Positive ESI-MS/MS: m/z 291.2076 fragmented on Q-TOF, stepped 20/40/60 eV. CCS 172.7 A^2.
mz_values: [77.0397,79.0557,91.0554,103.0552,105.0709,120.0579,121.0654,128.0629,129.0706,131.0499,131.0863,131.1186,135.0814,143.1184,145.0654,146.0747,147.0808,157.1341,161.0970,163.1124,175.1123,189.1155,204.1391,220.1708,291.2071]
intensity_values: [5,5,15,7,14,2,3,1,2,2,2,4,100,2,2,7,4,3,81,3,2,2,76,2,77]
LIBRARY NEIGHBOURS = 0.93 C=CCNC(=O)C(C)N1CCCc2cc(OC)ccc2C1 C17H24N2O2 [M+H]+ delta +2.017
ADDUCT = [M+H]+
FORMULA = C17H26N2O2
FRAGMENTS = 204.1391 C13H18NO+, 161.0970 C11H13O+, 135.0814 C9H11O+
GROUPS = amide, methoxy, tertiary amine, benzene ring
SMILES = COc1ccc2c(c1)CCCN(C(C)C(=O)NC(C)C)C2
